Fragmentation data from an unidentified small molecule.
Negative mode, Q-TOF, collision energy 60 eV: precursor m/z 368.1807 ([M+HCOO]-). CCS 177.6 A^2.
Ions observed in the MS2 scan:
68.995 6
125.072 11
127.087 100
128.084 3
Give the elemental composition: C14H24F3N3O2
Substructure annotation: amide, urea, piperidine, trifluoromethyl
Report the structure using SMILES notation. CC(C)(C)CC(NC(=O)N1CCC(C(N)=O)CC1)C(F)(F)F
